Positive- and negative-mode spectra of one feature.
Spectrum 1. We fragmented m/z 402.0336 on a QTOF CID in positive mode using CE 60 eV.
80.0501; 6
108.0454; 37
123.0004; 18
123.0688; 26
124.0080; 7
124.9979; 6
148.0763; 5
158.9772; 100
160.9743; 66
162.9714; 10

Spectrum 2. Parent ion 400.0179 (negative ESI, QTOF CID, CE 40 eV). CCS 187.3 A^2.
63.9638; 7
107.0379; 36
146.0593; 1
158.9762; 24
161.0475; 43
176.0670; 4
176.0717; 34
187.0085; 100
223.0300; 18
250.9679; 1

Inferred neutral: 401.0263 from 402.0336 as [M+H]+, 401.0252 from 400.0179 as [M-H]-
1. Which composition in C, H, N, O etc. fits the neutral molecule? C17H17Cl2NO4S
2. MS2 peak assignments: from the [M-H]- precursor, 176.0717 C10H10NO2-; 161.0475 C9H7NO2-; 107.0379 C6H5NO-; 63.9638 O2S-
3. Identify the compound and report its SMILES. COc1ccccc1NC(=O)C(C)S(=O)(=O)Cc1ccc(Cl)c(Cl)c1
